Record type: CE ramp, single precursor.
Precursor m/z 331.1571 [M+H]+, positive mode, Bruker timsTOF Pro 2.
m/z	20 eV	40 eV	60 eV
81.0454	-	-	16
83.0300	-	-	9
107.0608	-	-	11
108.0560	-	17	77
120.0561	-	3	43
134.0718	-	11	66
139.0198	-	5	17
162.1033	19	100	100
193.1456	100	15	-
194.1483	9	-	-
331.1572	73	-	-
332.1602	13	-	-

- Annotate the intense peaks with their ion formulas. 139.0198 C7H4FO2+; 134.0718 C7H8N3+; 120.0561 C6H6N3+; 108.0560 C5H6N3+; 107.0608 C6H7N2+
- What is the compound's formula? C17H19FN4O2
- SMILES: c1ccnnc1N1CCCC(N(C)C(=O)c2cc(F)ccc2O)C1
